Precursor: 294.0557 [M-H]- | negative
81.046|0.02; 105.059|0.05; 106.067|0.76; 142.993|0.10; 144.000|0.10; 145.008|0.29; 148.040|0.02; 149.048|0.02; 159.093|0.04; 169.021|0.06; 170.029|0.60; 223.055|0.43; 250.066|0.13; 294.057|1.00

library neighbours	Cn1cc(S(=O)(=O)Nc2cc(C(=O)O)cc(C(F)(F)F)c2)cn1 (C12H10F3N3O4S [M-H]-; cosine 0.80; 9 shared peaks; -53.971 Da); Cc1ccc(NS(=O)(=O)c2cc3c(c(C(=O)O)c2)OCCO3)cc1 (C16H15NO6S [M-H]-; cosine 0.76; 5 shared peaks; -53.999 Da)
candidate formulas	C12H13N3O4S (+1.0 ppm), C9H14FN3O5S (-2.9 ppm), C9H11F2N3O6 (+4.7 ppm), C12H13F4NOS (-8.2 ppm); 52 CHNOPSFCl formulas within 10 ppm
formula	C12H13N3O4S
precursor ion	C12H12N3O4S-
fragments	250.066 C11H12N3O2S-; 170.029 C7H8NO2S-; 145.008 C4H5N2O2S-; 142.993 C4H3N2O2S-; 106.067 C7H8N-
smiles	S(=O)(=O)(Nc1ccc(C)c(C(=O)O)c1)c1cnn(C)c1
instrument	Bruker timsTOF Pro 2
collision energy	20 eV
ccs	159.7
